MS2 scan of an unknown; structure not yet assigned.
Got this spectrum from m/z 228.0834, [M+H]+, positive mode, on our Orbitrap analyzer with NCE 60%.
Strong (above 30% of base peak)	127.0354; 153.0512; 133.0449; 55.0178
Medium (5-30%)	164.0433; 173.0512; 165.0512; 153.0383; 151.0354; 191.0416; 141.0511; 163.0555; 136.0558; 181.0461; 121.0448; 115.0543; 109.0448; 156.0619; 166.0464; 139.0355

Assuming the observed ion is [M+H]+, M is 228.0834 - 1.0073 = 227.0761 Da.
At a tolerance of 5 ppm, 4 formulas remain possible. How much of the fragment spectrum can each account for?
C6H17N3O2S2 -0.4 ppm, 8%
C11H11F2NO2 +1.5 ppm, 93%
C8H12F3NO3 -3.5 ppm, 8%
Alternative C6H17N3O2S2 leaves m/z 133.0449 unexplained; C11H11F2NO2 annotates it as C9H6F+.
Fragments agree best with C11H11F2NO2, which has 6 rings plus double bonds and a +1.5 ppm error.
Main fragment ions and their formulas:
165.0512 C10H7F2+, loss of CH5NO2
164.0433 C10H6F2+, loss of CH6NO2
153.0512 C9H7F2+, loss of C2H5NO2
153.0383 C8H5F2N+, loss of C3H7O2
133.0449 C9H6F+, loss of C2H6FNO2
127.0354 C7H5F2+, loss of C4H7NO2
55.0178 C3H3O+, loss of C8H9F2NO
Fragmentation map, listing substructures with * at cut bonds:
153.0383 *NCC(*)c1ccc(F)cc1F
127.0354 *C(*)c1ccc(F)cc1F
Identified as (3S,4R)-4-(2,4-DIFLUOROPHENYL)PYRROLIDINE-3-CARBOXYLIC ACID (C11H11F2NO2); SMILES: O=C(O)C1CNCC1c1ccc(F)cc1F
